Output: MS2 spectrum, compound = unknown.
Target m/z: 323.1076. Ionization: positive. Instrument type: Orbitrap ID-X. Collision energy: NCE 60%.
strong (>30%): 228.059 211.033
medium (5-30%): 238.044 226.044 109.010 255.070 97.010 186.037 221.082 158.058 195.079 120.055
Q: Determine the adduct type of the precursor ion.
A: [M+H]+
Q: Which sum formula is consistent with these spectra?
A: C16H14N6S
Q: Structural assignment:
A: c1cnc2ncnc(NCC(c3ccsc3)n3cccn3)c2c1
